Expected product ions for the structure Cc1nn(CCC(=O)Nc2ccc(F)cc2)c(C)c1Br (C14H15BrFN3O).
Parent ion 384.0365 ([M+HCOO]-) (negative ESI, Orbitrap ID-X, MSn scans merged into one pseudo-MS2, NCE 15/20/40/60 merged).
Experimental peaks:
78.9187: 18%, 172.9714: 100%, 338.0304: 65%
